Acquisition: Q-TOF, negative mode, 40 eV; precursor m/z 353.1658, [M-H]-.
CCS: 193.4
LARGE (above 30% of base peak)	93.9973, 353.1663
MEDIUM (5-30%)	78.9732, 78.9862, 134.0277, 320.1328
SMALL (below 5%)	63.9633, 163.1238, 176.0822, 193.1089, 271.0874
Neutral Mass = 354.1726
Precursor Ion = C16H25N4O3S-
Fragments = 320.1328 C15H20N4O2S-, 193.1089 C9H13N4O-, 163.1238 C10H15N2-, 134.0277 C4H8NO2S-, 93.9973 CH4NO2S-, 78.9862 CH3O2S-, 78.9732 HNO2S-, 63.9633 O2S-
Formula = C16H26N4O3S
Rdbe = 6
Groups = amide; sulfonamide; pyrrolidine; pyrazole
Smiles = Cc1cc(C(=O)N2CCC(NS(C)(=O)=O)C2)nn1C1CCCCC1
